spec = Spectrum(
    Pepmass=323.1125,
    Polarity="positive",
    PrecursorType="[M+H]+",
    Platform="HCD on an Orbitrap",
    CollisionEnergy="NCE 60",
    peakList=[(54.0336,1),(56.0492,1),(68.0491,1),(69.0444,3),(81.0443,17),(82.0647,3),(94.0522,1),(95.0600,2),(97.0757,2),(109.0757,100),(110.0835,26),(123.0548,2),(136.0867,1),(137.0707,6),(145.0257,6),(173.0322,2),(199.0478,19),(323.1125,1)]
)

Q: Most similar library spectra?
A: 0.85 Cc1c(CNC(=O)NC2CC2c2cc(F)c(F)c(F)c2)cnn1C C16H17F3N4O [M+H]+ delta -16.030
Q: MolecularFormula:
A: C15H13F3N4O
Q: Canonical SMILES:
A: CCc1nccn1Cc1nc(-c2cccc(C(F)(F)F)c2)no1
